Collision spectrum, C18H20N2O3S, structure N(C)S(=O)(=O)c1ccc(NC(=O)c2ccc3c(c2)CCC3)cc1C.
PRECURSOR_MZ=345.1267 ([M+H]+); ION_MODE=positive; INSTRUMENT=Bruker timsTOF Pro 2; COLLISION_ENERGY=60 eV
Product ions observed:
89.038 [0.020] [C7H5+]; 91.055 [0.439] [C7H7+]; 115.055 [1.000] [C9H7+]; 117.070 [0.953] [C9H9+]; 135.092 [0.025]; 145.066 [0.796] [C10H9O+]
Ion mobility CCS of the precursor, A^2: 190.6
